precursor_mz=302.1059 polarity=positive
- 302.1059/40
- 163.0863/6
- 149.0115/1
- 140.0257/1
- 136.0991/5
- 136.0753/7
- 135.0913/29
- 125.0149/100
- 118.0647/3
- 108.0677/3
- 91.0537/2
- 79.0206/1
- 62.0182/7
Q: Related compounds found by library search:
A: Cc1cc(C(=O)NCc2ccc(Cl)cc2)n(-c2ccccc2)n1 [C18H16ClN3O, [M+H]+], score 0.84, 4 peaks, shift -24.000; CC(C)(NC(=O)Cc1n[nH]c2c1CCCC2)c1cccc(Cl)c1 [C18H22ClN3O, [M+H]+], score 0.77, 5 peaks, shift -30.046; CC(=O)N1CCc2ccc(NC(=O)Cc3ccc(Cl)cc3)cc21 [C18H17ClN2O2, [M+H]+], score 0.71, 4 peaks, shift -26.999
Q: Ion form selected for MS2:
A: [M+H]+
Q: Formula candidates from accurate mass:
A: C8H18Cl2FN7 (+0.5 ppm), C16H16ClN3O (+1.4 ppm), C11H21F2NO2S2 (+1.5 ppm); 17 CHNOPSFCl formulas within 5 ppm
Q: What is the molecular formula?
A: C16H16ClN3O
Q: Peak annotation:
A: 163.0863 C9H11N2O+, 136.0753 C8H10NO+, 135.0913 C8H11N2+, 125.0149 C7H6Cl+, 108.0677 C6H8N2+
Q: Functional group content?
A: amide, benzene ring, aryl chloride
Q: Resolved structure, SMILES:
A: O=C(NCc1ccccc1Cl)c1cc2c(nn1)CCCC2
Q: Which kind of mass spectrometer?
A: Orbitrap ID-X
Q: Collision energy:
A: NCE 45
